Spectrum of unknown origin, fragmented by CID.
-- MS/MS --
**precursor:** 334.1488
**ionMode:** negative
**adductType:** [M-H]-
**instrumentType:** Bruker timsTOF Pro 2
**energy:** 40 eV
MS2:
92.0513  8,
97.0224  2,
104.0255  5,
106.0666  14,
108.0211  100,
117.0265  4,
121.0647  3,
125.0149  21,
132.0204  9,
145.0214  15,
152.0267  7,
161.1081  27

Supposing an [M-H]- ion, M works out to 334.1488 + 1.0073 = 335.1561 Da.
There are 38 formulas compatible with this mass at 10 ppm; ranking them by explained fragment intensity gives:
C16H19F2N5O +0.9 ppm, 100%
C14H21N7OS +9.7 ppm, 92%
C15H21N5O4 -9.8 ppm, 87%
Since C16H19F2N5O explains more fragment intensity than any rival, it was chosen (+0.9 ppm, RDBE 9).
My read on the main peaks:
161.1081 C10H13N2-, loss of C6H5F2N3O
152.0267 C6H3FN3O-, loss of C10H15FN2
132.0204 C6H2N3O-, loss of C10H16F2N2
108.0211 C4H2N3O-, loss of C12H16F2N2
106.0666 C7H8N-, loss of C9H10F2N4O
104.0255 C5H2N3-, loss of C11H16F2N2O
For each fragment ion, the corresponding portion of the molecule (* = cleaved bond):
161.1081 *N1CCN(c2ccccc2)CC1
108.0211 *C(=O)Nc1cnn(*)c1
Verdict: N-[1-(2,2-difluoroethyl)-1H-pyrazol-4-yl]-4-phenylpiperazine-1-carboxamide, formula C16H19F2N5O, SMILES O=C(Nc1cnn(CC(F)F)c1)N1CCN(c2ccccc2)CC1.
